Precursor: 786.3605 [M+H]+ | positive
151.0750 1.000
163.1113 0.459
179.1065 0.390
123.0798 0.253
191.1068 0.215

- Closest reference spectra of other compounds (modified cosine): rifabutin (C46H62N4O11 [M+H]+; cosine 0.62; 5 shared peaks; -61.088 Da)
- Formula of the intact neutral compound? C43H51N3O11
- Assigned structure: C1(OC(C)=O)C(C)C(OC)C=COC2(C)Oc3c(C)c(O)c4c(O)c(c5c(nc6cc(C)ccn65)c4c3C2=O)NC(=O)C(C)=CC=CC(C)C(O)C(C)C(O)C1C
- Substance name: Rifaximin
- MS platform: Orbitrap ID-X
- Which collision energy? NCE 20%
